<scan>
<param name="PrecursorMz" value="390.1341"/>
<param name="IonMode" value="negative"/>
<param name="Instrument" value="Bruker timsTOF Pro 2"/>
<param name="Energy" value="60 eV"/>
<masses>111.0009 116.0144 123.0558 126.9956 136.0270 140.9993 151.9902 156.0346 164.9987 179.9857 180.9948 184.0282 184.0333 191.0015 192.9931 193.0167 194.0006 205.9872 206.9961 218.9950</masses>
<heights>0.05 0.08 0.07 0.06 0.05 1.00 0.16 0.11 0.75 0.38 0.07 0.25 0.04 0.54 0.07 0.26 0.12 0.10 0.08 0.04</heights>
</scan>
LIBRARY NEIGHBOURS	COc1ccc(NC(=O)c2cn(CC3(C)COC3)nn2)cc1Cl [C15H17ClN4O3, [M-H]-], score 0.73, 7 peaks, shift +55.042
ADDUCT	[M-H]-
FORMULA	C18H22ClN5O3
PRECURSOR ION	C18H21ClN5O3-
SMILES	CN(C)C(=O)Cn1cc(C(=O)Nc2cc(Cl)ccc2OCC2CCC2)nn1
